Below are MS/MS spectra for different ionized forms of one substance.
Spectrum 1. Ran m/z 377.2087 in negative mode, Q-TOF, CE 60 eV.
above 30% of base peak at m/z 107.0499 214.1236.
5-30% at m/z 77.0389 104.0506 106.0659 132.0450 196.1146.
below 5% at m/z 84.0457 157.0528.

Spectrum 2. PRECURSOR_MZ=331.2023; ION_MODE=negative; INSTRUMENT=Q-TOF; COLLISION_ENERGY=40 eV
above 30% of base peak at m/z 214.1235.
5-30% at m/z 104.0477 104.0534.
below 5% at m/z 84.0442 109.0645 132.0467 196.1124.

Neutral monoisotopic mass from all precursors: 332.2105 from 377.2087 as [M+HCOO]-; 332.2096 from 331.2023 as [M-H]-.
1. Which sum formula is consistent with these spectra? C19H28N2O3
2. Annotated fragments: from the [M-H]- precursor, 104.0534 C7H6N-
3. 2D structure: O=C(CC1(N2CCOCC2)CCCC1)NC(CO)c1ccccc1
